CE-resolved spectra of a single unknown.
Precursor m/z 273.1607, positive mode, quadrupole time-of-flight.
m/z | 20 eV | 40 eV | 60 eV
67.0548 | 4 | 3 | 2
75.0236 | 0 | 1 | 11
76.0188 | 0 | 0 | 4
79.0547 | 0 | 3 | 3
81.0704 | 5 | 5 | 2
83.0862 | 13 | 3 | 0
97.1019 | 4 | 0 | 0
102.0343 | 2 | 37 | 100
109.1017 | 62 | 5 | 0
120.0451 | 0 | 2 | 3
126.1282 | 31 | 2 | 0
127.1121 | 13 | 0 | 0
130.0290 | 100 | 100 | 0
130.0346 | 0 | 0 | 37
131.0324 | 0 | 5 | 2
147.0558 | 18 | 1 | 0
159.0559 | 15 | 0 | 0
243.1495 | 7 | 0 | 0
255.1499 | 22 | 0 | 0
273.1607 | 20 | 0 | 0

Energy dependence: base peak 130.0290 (C8H4NO+) at low CE -> 102.0343 (C7H4N+) at high CE.
Q: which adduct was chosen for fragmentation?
[M+H]+
Annotate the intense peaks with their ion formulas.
255.1499 C16H19N2O+; 159.0559 C9H7N2O+; 147.0558 C8H7N2O+; 130.0290 C8H4NO+; 127.1121 C8H15O+; 126.1282 C8H16N+; 109.1017 C8H13+; 102.0343 C7H4N+
What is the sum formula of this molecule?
C16H20N2O2
Annotated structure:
CC(C)C1OCCC1CNC(=O)c1ccc(C#N)cc1
